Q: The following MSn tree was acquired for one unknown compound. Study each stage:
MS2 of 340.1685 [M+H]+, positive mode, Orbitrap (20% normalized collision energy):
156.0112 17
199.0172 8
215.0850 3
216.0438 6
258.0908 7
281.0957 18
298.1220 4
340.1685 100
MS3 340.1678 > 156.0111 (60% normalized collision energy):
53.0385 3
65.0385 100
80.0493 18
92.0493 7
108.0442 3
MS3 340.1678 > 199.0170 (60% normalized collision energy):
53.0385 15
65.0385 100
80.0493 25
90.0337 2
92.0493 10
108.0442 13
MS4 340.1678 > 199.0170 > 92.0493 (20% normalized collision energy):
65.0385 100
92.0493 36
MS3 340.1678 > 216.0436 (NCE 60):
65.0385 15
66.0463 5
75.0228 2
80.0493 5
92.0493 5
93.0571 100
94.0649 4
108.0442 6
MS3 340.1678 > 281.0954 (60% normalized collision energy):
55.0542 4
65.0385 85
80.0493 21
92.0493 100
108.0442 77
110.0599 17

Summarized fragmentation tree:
C16H26N3O3S+ -(C10H20N2O)-> C6H6NO2S+
C16H26N3O3S+ -(C9H19N)-> C7H7N2O3S+ -(CHNO3S)-> C6H6N+
C16H26N3O3S+ -(C9H16)-> C7H10N3O3S+
C16H26N3O3S+ -(C3H9N)-> C13H17N2O3S+
FORMULA	C16H25N3O3S
SMILES	CC(C)NS(=O)(=O)c1ccc(NC(=O)NC2CCCCC2)cc1
NAME	4-{[(cyclohexylamino)carbonyl]amino}-N-isopropylbenzenesulfonamide
